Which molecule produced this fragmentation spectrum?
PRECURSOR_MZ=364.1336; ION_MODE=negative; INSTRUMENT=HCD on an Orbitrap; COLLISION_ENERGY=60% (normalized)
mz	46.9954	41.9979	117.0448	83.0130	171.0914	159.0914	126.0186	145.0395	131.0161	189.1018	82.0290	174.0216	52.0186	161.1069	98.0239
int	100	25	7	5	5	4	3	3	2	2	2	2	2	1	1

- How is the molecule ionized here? [M-H]-
- If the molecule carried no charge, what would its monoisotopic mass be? 365.1409
- Formula, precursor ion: C17H22N3O4S-
- Formula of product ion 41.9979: CNO-
- Molecular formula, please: C17H23N3O4S
- Please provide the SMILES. CSCCC(NC(=O)N1c2ccccc2NC(=O)C1C(C)C)C(=O)O
